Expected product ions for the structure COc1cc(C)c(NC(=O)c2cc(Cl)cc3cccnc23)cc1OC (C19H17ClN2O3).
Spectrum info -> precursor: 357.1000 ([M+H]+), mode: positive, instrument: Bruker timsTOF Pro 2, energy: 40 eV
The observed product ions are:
162.011 233
190.006 999
281.049 65
293.047 110
295.056 96
307.060 43
308.068 88
309.043 62
323.059 79
324.065 48
339.089 41
